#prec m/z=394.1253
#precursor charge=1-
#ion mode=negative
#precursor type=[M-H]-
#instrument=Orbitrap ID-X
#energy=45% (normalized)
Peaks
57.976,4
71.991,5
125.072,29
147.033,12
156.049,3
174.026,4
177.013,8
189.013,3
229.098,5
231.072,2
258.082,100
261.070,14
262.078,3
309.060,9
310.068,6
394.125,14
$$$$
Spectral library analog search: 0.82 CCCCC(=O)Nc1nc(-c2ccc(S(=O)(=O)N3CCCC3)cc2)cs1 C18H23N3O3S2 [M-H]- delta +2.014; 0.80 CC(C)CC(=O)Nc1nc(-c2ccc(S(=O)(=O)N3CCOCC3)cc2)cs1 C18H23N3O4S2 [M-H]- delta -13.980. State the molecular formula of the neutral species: C18H25N3O3S2. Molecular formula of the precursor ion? C18H24N3O3S2-. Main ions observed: 310.068 C13H16N3O2S2-; 258.082 C14H14N2OS-; 156.049 C7H10NOS-; 71.991 C2H2NS-; 57.976 CNS-. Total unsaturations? 8. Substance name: FASN-IN-1. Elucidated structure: CCC(C)C(=O)Nc1nc(-c2ccc(S(=O)(=O)N(CC)CC)cc2)cs1.
